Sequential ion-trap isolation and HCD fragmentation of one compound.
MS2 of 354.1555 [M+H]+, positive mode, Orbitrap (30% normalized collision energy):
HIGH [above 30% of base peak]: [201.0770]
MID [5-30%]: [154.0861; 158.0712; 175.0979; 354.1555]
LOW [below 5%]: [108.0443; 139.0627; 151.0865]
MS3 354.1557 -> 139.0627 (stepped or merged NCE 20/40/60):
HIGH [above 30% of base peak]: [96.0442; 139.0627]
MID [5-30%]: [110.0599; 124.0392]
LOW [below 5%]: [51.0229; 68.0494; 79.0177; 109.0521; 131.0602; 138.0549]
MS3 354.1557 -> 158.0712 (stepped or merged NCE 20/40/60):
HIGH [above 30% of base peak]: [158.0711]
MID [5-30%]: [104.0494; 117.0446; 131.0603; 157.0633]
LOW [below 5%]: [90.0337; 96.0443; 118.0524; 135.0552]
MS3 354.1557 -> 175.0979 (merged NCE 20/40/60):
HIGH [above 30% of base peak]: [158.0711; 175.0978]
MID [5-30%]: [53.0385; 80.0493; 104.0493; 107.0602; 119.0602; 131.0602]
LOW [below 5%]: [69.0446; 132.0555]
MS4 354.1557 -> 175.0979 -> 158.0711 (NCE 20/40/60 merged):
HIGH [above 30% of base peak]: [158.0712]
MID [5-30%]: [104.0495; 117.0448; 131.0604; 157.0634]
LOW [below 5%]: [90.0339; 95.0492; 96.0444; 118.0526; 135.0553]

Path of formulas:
C18H20N5O3+ -(C11H11N4O)-> C7H9NO2+
C18H20N5O3+ -(C9H12N2O3)-> C9H8N3+
C18H20N5O3+ -(C9H9NO3)-> C9H11N4+ -(H3N)-> C9H8N3+
Formula: C18H19N5O3. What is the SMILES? COc1ccc(OC)c(NC(=O)NCc2cccnc2-n2ccnc2)c1.
